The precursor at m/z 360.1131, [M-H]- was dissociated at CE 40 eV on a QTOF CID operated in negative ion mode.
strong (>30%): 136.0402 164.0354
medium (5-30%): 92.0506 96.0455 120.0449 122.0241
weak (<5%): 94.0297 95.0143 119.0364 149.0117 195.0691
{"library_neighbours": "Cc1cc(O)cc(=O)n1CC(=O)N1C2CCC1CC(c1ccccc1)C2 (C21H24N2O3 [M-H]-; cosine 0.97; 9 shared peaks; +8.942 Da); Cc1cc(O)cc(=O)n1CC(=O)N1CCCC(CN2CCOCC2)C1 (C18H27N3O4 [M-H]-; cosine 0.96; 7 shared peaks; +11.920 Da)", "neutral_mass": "361.1193", "candidate_formulas": "C15H27Cl2F2NS (-1.5 ppm), C18H20ClN3O3 (+2.9 ppm), C16H16FN5O4 (+4.8 ppm), C13H21Cl2N7O (+5.3 ppm), C14H16FN9S (-8.2 ppm); 89 CHNOPSFCl formulas within 10 ppm", "formula": "C18H20ClN3O3", "fragments": "164.0354 C8H6NO3-, 136.0402 C7H6NO2-, 120.0449 C7H6NO-", "groups": "amide, aniline nitrogen, benzene ring, pyridine, piperazine, aryl chloride", "smiles": "N1(C(=O)Cn2c(C)cc(O)cc2=O)CCN(c2cccc(Cl)c2)CC1"}
